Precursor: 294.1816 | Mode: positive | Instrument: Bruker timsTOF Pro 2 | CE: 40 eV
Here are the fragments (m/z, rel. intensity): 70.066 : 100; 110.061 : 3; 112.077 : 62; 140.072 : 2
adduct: [M+H]+
neutral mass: 293.1739
precursor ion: C15H24N3O3+
fragments: 112.077 C6H10NO+, 70.066 C4H8N+
diagnostic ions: 70.066 = pyrrolinium (proline/pyrrolidine immonium)
formula: C15H23N3O3
rdbe: 6
groups: amide, tertiary amine, pyrrolidine, furan
smiles: CC(=O)N1CCCC1C(=O)NCC(c1ccco1)N(C)C
